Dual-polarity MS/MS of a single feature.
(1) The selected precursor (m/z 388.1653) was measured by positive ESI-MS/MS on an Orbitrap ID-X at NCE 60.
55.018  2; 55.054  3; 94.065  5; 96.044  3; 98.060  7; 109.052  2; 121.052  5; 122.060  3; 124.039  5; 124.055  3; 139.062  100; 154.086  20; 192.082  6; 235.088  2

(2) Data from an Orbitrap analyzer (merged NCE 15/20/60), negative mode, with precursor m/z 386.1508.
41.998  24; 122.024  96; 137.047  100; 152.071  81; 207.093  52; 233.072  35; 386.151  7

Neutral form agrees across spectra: 387.1580 from 388.1653 as [M+H]+, 387.1581 from 386.1508 as [M-H]-.
Formula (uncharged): C20H22FN3O4. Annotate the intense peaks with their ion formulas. from the [M-H]- precursor, 152.071 C8H10NO2-; 137.047 C7H7NO2-; 122.024 C6H4NO2-; 41.998 CNO-. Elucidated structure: COc1cccc(NC(=O)NCC2CC(=O)N(c3ccc(F)cc3)C2)c1OC.
